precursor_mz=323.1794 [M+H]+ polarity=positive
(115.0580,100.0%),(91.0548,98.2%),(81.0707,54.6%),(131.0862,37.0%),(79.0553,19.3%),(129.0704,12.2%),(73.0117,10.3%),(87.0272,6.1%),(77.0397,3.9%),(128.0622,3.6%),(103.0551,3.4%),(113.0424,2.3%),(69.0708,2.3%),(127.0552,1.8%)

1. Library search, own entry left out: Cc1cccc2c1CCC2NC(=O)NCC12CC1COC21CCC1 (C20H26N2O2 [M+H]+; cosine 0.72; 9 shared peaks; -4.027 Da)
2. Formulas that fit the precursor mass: C17H26N2O2S (+1.9 ppm), C19H27ClO2 (+6.7 ppm), C19H24F2O2 (-7.2 ppm); 29 CHNOPSFCl formulas within 10 ppm
3. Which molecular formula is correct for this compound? C17H26N2O2S
4. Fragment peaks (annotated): 131.0862 C10H11+; 129.0704 C10H9+; 115.0580 C6H11S+; 91.0548 C7H7+; 87.0272 C4H7S+; 81.0707 C6H9+; 79.0553 C6H7+; 73.0117 C3H5S+
5. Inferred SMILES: CC1(CNC(=O)NC(CCCO)c2ccccc2)CCCS1
6. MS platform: Bruker timsTOF Pro 2
7. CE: 60 eV
8. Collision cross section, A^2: 176.7
